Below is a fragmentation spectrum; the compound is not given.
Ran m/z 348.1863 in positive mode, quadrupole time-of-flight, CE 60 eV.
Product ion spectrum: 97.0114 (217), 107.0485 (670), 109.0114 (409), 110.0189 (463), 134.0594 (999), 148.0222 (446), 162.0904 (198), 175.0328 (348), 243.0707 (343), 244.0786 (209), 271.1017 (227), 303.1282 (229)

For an [M+H]+ ion, the uncharged species has mass 348.1863 - 1.0073 = 347.1790 Da.
Exam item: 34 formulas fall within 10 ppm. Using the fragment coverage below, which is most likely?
C14H26FN5O2S -0.3 ppm, 62%
C17H25N5OS +3.0 ppm, 100%
C14H23F2N5O3 +6.1 ppm, 56%
Going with C17H25N5OS here - most fragments fit it, +3.0 ppm off, RDBE 8.
Annotated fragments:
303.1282 C15H19N4OS+, loss of dimethylamine or ethylamine (C2H7N)
271.1017 C14H15N4S+, loss of C3H11NO
243.0707 C12H11N4S+, loss of C5H15NO
110.0189 C6H6S+, loss of C11H20N5O
109.0114 C6H5S+, loss of C11H21N5O
97.0114 C5H5S+, loss of C12H21N5O
Observed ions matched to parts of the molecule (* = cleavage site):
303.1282 *C(CNc1cc(N2CCCC2CO)ncn1)c1cccs1
271.1017 *C(CNc1cc(N2CCCC2*)ncn1)c1cccs1
110.0189 *CC(*)c1cccs1
109.0114 *CC(*)c1cccs1
So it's CN(C)C(CNc1cc(N2CCCC2CO)ncn1)c1cccs1, which fits C17H25N5OS.
